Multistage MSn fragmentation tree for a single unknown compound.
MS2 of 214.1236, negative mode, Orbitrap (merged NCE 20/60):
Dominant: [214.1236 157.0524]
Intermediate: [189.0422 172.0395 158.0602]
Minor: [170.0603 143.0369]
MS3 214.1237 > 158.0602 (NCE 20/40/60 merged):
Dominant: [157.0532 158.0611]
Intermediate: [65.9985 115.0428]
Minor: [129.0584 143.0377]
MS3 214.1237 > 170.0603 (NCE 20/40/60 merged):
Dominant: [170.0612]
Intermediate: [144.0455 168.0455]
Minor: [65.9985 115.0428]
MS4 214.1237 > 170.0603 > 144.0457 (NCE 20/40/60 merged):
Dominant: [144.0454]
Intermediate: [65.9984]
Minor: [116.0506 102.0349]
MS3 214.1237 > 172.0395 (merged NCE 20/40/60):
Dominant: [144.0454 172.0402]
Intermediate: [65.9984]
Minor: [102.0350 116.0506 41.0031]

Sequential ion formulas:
C14H16NO- -(C4H8)-> C10H8NO-
C14H16NO- -(C3H8)-> C11H8NO- -(C2H2)-> C9H6NO-
ADDUCT: [M-H]-
FORMULA: C14H17NO
SMILES: CCCCCc1cc(=O)c2ccccc2[nH]1
NAME: 2-Pentyl-1H-quinolin-4-one
